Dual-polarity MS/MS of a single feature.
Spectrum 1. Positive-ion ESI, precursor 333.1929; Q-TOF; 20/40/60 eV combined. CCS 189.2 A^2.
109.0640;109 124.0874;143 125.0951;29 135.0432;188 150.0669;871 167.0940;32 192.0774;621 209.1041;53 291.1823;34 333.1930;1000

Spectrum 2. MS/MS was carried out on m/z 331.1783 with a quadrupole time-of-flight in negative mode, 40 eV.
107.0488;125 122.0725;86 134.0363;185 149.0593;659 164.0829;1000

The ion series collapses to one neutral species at 332.1856 from 333.1929 as [M+H]+, 332.1856 from 331.1783 as [M-H]-.
- Best-fit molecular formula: C17H24N4O3
- Peak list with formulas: from the [M+H]+ precursor, 192.0774 C9H10N3O2+, 150.0669 C7H8N3O+, 135.0432 C8H7O2+, 124.0874 C6H10N3+, 109.0640 C7H9O+
- SMILES: CC(=O)N(C)c1ccc(NC(=O)NC2CCCC3OCCC23)cn1
